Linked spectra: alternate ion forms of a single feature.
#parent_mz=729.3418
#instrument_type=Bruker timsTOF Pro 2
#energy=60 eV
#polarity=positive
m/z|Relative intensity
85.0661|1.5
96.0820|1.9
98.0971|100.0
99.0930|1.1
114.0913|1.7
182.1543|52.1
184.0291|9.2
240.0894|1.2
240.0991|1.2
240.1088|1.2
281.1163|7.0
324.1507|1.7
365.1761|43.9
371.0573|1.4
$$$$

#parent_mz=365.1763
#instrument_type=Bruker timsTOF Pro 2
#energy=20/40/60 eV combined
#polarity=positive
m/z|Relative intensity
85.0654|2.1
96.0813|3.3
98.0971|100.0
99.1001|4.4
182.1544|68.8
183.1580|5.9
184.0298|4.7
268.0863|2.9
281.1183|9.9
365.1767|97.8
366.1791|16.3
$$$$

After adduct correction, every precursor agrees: 364.1673 from 729.3418 as [2M+H]+; 364.1690 from 365.1763 as [M+H]+.
Candidate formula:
C16H24N6O2S
Interpreted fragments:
from the [2M+H]+ precursor, 184.0291 C5H6N5OS+; 182.1543 C11H20NO+; 98.0971 C6H12N+
Structure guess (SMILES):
Cc1nn2c(SCC3CCN(C(=O)C(C)(C)C)CC3)nnc2nc1O
